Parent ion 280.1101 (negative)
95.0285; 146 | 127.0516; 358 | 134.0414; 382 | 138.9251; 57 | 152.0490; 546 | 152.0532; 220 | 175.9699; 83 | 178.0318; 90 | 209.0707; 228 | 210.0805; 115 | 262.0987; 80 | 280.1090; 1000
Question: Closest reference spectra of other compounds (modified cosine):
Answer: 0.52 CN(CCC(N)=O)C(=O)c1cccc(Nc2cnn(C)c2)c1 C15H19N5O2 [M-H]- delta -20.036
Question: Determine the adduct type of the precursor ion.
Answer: [M-H]-
Question: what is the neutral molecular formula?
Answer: C13H16FN3O3
Question: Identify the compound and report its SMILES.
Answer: c1cc(F)ccc1C(=O)NCC(=O)NC(C)C(=O)NC
Question: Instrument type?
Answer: Bruker timsTOF Pro 2
Question: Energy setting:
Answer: 20 eV
Question: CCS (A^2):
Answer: 173.5
